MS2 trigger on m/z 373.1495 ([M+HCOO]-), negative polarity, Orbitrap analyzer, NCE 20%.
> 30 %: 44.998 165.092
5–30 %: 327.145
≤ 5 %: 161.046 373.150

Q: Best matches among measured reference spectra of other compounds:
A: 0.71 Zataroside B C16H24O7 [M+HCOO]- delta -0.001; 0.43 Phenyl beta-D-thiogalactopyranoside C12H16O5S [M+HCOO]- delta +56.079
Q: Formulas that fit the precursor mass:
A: C16H24O7 (-2.8 ppm), C12H29ClN4S2 (-2.8 ppm), C12H21ClN8O (-4.2 ppm), C14H24ClF3N2O (-5.0 ppm); 26 CHNOPSFCl formulas within 5 ppm
Q: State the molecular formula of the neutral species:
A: C16H24O7
Q: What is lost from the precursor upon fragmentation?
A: CH2O2 (formic acid from the adduct) to 327.145
Q: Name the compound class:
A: Lipids and lipid-like molecules > Prenol lipids > Terpene glycosides
Q: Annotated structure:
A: CC(C)c1ccc(CO)cc1OC1OC(CO)C(O)C(O)C1O
Q: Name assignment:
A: 5-(Hydroxymethyl)-2-(propan-2-yl)phenyl beta-D-glucopyranoside
